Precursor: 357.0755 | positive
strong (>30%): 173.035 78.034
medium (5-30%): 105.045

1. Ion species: [M+H]+
2. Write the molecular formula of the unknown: C17H13ClN4O3
3. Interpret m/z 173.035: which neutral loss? C8H9ClN2O
4. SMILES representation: CNC(=O)c1cc(NC(=O)c2cnc3ccccn3c2=O)ccc1Cl
5. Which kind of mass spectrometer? Bruker timsTOF Pro 2
6. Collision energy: stepped 20/40/60 eV
7. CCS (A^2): 182.6
